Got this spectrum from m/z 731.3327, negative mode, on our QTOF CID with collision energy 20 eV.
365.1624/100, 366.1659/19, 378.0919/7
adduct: [2M-H]-
formula: C20H22N4O3
